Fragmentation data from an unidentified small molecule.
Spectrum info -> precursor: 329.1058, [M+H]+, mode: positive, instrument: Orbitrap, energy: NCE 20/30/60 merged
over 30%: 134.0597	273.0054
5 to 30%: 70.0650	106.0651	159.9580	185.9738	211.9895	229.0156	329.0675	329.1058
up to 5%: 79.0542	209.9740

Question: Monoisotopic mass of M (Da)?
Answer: 328.0979
Question: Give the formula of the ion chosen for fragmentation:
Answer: C18H18ClN2O2+
Question: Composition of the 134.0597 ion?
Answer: C8H8NO+
Question: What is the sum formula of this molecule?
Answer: C18H17ClN2O2
Question: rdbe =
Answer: 11
Question: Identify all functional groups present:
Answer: amide, ketone, aniline nitrogen, benzene ring, aryl chloride
Question: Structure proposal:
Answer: Cc1cc(N)ccc1C(=O)N1CCCC(=O)c2cc(Cl)ccc21
